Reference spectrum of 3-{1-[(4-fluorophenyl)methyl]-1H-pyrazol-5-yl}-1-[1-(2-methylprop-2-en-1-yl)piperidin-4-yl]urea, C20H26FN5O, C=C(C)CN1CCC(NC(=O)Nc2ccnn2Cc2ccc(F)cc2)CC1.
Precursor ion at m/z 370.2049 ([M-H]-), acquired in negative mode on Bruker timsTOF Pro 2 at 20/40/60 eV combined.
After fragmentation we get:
30-100%: m/z 81.034 [C5H5O-] / 190.079 [C10H9FN3-]
5-30%: m/z 149.052 / 370.206 [C20H25FN5O-]
0-5%: m/z 94.042 [C4H4N3-] / 188.064 [C10H7FN3-]
CCS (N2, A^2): 199.9
